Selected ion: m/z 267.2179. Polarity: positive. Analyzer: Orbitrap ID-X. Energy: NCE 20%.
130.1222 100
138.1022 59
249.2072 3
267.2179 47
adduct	[M+H]+
candidate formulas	C14H26N4O (-0.1 ppm), C11H27FN4O2 (-4.4 ppm)
formula	C14H26N4O
precursor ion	C14H27N4O+
smiles	CC(N(C)Cc1nnc2n1CCCCC2)C(C)(C)O
